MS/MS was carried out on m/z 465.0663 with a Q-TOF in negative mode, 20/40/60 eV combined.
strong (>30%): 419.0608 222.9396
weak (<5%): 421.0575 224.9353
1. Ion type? [M+HCOO]-
2. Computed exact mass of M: 420.0677
3. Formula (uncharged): C17H22Cl2N2O4S
4. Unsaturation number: 7
5. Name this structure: 2,4-dichloro-5-methanesulfonyl-N-[3-(2-oxoazepan-1-yl)propyl]benzamide
6. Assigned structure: CS(=O)(=O)c1cc(C(=O)NCCCN2CCCCCC2=O)c(Cl)cc1Cl
